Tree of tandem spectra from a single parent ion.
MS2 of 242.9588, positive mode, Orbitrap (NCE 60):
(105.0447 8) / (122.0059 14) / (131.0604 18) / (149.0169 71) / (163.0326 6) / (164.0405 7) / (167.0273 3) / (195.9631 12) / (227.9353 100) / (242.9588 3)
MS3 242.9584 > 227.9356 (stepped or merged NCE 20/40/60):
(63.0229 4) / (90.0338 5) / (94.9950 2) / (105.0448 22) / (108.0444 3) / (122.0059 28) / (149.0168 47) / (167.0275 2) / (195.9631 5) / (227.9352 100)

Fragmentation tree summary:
C8H8BrN2S+ -(CH3)-> C7H5BrN2S+
ADDUCT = [M+H]+
FORMULA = C8H7BrN2S
SMILES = CSc1nc2ccc(Br)cc2[nH]1
NAME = 6-bromo-2-methylsulfanyl-1H-benzimidazole
